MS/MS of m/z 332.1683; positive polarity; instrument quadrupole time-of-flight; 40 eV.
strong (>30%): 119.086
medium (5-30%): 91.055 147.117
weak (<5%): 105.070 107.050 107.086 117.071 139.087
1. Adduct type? [M+H]+
2. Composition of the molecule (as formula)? C19H25NO2S
3. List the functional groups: secondary amine; benzene ring
4. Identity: [1-(2,4-dimethylphenyl)propan-2-yl][(4-methanesulfonylphenyl)methyl]amine
5. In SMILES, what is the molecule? Cc1ccc(CC(C)NCc2ccc(S(C)(=O)=O)cc2)c(C)c1
